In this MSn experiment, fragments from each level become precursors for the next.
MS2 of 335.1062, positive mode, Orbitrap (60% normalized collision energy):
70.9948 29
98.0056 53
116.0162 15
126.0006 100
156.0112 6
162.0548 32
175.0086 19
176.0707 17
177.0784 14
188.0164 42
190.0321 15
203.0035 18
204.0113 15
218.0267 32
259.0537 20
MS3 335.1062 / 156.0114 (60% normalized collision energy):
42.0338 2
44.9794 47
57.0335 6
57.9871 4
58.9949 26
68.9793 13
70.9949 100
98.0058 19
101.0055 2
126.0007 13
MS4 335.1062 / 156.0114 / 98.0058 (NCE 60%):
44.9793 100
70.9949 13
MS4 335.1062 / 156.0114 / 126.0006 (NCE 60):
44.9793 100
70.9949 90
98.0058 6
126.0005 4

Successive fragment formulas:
C16H19N2O4S+, minus C10H13NO2 gives C6H6NO2S+, minus C2H2O2 gives C4H4NS+
C16H19N2O4S+, minus C10H13NO2 gives C6H6NO2S+, minus CH2O gives C5H4NOS+
adduct	[M+H]+
formula	C16H18N2O4S
name	6-methoxy-4-[4-(methoxymethyl)-1,3-thiazole-5-carbonyl]-2-methyl-3,4-dihydro-2H-1,4-benzoxazine
smiles	COCc1ncsc1C(=O)N1CC(C)Oc2ccc(OC)cc21
